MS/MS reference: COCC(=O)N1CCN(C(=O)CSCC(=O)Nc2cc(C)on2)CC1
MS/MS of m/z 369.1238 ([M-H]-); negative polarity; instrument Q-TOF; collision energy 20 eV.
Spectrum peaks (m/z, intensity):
- + (0-5%): 112.023 [C5H6NS-] / 114.986 [C4H3O2S-] / 114.997 [C3H3N2OS-] / 126.002 [C5H4NOS-] / 167.028 [C7H7N2OS-] / 293.125
- ++ (5-30%): 86.991 [C3H3OS-] / 139.051 [C6H7N2O2-] / 165.031 / 169.008 [C6H5N2O2S-] / 231.081 [C9H15N2O3S-] / 243.082 [C10H15N2O3S-] / 271.077 [C11H15N2O4S-] / 335.136 / 369.124 [C15H21N4O5S-]
- +++ (30-100%): 97.041 [C4H5N2O-] / 211.018 [C8H7N2O3S-]
Ion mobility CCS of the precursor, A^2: 184.1
